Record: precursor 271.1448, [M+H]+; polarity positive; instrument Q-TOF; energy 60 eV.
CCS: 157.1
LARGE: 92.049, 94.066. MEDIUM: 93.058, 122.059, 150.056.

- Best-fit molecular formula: C16H18N2O2
- Annotated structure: CCN(C(=O)Cn1cccc(C)c1=O)c1ccccc1
